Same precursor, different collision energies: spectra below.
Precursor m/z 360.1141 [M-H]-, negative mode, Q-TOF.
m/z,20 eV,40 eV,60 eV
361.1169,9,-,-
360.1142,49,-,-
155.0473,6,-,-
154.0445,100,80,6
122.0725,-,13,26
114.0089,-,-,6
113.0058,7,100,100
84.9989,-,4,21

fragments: 154.0445 C6H8N3S-; 122.0725 C6H8N3-; 84.9989 C3H3NS-
formula: C16H19N5O3S
smiles: C=CCn1c(C)nnc1SCCC(=O)Nc1cccc([N+](=O)[O-])c1C
